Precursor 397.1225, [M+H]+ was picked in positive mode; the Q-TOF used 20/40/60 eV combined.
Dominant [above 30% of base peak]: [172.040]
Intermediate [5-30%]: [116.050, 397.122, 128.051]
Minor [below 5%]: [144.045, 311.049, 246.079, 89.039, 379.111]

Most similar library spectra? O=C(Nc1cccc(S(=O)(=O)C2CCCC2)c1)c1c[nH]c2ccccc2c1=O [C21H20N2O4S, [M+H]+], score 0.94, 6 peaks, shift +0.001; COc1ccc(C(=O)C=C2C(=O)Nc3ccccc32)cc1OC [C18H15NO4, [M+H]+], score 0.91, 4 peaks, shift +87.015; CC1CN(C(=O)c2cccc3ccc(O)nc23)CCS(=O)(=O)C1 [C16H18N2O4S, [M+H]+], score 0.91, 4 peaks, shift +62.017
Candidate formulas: C21H20N2O4S (+2.1 ppm), C9H20F4N8OS2 (+3.7 ppm), C13H18F6N2O5 (+8.2 ppm), C18H22ClFN4OS (-8.7 ppm); 184 CHNOPSFCl formulas within 10 ppm
Identify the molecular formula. C21H20N2O4S
Annotation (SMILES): O=C(Nc1cccc(S(=O)(=O)C2CCCC2)c1)c1cc2ccccc2[nH]c1=O
Compound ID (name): N-[3-(cyclopentanesulfonyl)phenyl]-2-oxo-1,2-dihydroquinoline-3-carboxamide
